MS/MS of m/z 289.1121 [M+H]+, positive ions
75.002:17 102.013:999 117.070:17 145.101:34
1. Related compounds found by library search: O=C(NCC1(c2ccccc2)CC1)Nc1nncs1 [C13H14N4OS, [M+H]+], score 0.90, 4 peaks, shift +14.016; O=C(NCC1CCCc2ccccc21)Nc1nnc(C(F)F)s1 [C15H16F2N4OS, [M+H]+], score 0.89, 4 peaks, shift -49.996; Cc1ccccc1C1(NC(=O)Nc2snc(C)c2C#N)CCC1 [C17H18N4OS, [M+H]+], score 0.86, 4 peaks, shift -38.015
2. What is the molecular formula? C14H16N4OS
3. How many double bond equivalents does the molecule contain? 9
4. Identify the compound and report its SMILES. O=C(NCC1CCCc2ccccc21)Nc1nncs1
5. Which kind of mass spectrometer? Bruker timsTOF Pro 2
6. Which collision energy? 40 eV
7. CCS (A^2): 160.1
